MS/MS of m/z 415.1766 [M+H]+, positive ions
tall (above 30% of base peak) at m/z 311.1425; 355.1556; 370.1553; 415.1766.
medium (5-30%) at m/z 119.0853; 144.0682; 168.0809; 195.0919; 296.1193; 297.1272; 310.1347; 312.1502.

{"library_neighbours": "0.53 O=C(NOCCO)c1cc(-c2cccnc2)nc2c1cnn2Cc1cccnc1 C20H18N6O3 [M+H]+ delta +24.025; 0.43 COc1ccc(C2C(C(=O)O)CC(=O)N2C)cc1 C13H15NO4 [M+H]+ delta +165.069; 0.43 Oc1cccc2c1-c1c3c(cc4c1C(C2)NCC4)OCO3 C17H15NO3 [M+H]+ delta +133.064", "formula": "C24H22N4O3", "fragments": "370.1553 C23H20N3O2+; 355.1556 C22H19N4O+; 312.1502 C21H18N3+", "smiles": "Cc1cc(C(N)=O)ccc1-n1c(CCC(=O)O)ccc1-c1ccc(-n2ccnc2)cc1", "instrument": "Orbitrap ID-X", "collision_energy": "merged NCE 20/45/60"}
